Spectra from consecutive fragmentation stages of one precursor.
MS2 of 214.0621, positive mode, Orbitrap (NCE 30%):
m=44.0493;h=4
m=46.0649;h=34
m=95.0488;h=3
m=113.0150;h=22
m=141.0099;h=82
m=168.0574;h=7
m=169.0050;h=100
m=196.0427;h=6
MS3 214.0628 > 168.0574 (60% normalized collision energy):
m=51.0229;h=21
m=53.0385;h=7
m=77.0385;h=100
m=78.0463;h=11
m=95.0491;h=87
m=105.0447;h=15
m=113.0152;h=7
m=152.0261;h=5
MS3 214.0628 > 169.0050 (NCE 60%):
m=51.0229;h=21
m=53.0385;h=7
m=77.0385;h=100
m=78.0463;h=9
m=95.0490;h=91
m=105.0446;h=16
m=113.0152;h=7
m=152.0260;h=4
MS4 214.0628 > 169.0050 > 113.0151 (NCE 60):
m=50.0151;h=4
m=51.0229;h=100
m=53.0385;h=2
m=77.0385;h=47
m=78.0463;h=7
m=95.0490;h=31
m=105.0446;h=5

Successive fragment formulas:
C10H13ClNO2+ -(CH2O2)-> C9H11ClN+
C10H13ClNO2+ -(C2H7N)-> C8H6ClO2+ -(C2O2)-> C6H6Cl+
1. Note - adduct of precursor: [M+H]+
2. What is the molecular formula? C10H12ClNO2
3. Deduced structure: CN(C)C(C(=O)O)c1ccc(Cl)cc1
